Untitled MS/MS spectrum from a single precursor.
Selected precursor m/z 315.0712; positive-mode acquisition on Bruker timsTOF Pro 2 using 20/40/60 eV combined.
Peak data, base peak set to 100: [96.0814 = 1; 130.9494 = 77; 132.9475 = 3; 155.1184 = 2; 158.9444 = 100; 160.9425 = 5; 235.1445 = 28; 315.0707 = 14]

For [M+H]+ the neutral molecule weighs 315.0712 - 1.0073 = 314.0639.
The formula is C13H19BrN2O2 (+3.0 ppm, RDBE 5).
So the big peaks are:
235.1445 C13H19N2O2+, loss of hydrogen bromide (BrH)
158.9444 C5H4BrO+, loss of C8H16N2O
130.9494 C4H4Br+, loss of C9H16N2O2
Putative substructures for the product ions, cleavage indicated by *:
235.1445 *c1ccc(CN2CCCC(CCC(N)=O)C2)o1
158.9444 *Cc1ccc(Br)o1
Identified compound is 3-{1-[(5-bromofuran-2-yl)methyl]piperidin-3-yl}propanamide; C13H19BrN2O2; NC(=O)CCC1CCCN(Cc2ccc(Br)o2)C1
